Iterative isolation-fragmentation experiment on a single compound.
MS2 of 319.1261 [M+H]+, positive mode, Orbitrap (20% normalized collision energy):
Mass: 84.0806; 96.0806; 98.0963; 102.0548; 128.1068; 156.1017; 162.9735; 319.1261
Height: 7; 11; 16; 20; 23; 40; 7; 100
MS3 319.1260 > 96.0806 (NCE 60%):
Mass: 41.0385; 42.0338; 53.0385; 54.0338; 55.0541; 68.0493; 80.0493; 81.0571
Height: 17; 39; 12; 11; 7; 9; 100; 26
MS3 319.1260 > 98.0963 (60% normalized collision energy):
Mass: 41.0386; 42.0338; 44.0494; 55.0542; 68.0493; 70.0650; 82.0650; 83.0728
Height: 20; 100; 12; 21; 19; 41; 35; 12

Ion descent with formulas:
C14H18F3N2O3+ -(C8H8F3NO3)-> C6H10N+
C14H18F3N2O3+ -(C8H6F3NO3)-> C6H12N+
Q: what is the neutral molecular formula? C14H17F3N2O3. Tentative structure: COCC(=O)N1CCC(COc2cccc(C(F)(F)F)n2)C1.
